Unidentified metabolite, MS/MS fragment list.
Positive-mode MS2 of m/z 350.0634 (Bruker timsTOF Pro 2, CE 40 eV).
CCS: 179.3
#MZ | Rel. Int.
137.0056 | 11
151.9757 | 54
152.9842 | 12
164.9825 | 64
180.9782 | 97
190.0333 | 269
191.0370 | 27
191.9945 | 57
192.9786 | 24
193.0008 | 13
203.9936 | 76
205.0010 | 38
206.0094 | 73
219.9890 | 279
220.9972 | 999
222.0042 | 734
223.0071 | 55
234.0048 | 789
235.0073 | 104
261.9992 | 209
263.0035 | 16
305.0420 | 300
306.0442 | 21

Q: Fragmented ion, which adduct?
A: [M+H]+
Q: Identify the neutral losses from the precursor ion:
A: CH3NO (formamide (or NH3 + CO)) to 305.0420
Q: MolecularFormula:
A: C15H15N3O3S2
Q: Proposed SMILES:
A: Cc1nc2c(cc(OCC(=O)NC(C)C(N)=O)c3ccsc32)s1
